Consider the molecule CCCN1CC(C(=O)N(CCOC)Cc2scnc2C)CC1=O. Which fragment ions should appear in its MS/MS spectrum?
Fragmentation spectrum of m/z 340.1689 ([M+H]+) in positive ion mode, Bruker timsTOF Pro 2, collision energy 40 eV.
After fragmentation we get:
n  ProductMz  I(rel)  ion
1  112.0223  100  C5H6NS+
2  241.1014  16  C11H17N2O2S+
3  85.0114  9
4  126.0557  4  C6H8NO2+
5  88.0764  3  C4H10NO+
Collision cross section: 178.5
